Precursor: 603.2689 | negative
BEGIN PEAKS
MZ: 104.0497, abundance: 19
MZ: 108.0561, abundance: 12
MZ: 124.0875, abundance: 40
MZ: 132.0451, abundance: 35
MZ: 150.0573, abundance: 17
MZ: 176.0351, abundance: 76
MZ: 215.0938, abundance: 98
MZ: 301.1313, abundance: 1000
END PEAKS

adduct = [2M-H]-
neutral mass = 302.1379
formula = C15H18N4O3
groups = carboxylic acid, urea, benzene ring, pyrazole
name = 3-[({[1-(propan-2-yl)-1H-pyrazol-4-yl]carbamoyl}amino)methyl]benzoic acid
smiles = CC(C)n1cc(NC(=O)NCc2cccc(C(=O)O)c2)cn1
instrument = Bruker timsTOF Pro 2
collision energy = 20/40/60 eV combined
ccs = 247.3
